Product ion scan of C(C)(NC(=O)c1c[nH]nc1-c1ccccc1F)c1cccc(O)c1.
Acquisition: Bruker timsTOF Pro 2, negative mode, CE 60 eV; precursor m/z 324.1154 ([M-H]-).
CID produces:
dominant | 119.051 [C8H7O-],161.052 [C9H6FN2-],184.052 [C10H6N3O-],141.045 [C9H5N2-]
intermediate | 114.034,112.032,133.046,168.034,118.030 [C7H4NO-],183.043,65.013 [C3HN2-]
minor | 114.037,140.026,156.045 [C10H6NO-],90.036,93.034 [C6H5O-],139.030 [C9H3N2-],132.038,65.997,117.045
CCS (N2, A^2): 176.6
